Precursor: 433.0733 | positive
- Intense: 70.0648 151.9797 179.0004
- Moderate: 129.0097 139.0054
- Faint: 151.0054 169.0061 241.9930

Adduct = [M+H]+
Neutral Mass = 432.0659
Formula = C19H17ClN4O4S
Precursor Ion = C19H18ClN4O4S+
Smiles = COC(=O)c1sccc1NC(=O)N1CCCC1c1nc(-c2cccc(Cl)c2)no1
Name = METHYL 3-({2-[3-(3-CHLOROPHENYL)-1,2,4-OXADIAZOL-5-YL]PYRROLIDINE-1-CARBONYL}AMINO)THIOPHENE-2-CARBOXYLATE
Instrument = Orbitrap ID-X
Collision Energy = NCE 60%
